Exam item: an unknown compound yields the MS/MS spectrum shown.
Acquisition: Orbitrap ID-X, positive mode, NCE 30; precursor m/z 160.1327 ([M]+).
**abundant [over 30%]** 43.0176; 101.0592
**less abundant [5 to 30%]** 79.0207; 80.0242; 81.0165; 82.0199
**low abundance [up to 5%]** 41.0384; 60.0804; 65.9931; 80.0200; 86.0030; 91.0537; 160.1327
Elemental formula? C8H18NO2+
What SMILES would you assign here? CC(=O)OC(C)C[N+](C)(C)C
What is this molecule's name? CAS-62-51-1
